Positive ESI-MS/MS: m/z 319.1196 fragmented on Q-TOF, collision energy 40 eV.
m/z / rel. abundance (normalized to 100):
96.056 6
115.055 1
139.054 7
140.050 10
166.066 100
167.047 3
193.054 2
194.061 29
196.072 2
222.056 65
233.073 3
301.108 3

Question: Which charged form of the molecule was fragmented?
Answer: [M+H]+
Question: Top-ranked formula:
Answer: C18H14N4O2
Question: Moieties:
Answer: amide; nitrile; benzene ring; pyrazole
Question: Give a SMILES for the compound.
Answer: Cn1cc(NC(=O)c2cccc(Oc3ccc(C#N)cc3)c2)cn1
